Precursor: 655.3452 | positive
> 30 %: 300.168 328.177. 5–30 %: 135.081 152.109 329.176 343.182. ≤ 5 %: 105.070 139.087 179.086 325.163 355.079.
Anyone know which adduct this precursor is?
[2M+H]+
Elemental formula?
C17H21N5O2
Key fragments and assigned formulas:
328.177 C17H22N5O2+
Molecular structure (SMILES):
Cc1ccc(CN2CCC(NC(=O)Cc3cnnn3C)C2=O)cc1
What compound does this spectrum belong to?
2-(1-methyl-1H-1,2,3-triazol-5-yl)-N-{1-[(4-methylphenyl)methyl]-2-oxopyrrolidin-3-yl}acetamide
Instrument:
Bruker timsTOF Pro 2
Which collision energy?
stepped 20/40/60 eV
Collision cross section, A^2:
238.2
